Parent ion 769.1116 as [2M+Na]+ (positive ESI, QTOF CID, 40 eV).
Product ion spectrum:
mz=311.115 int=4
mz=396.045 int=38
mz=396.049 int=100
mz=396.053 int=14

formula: C16H14F3NO4S
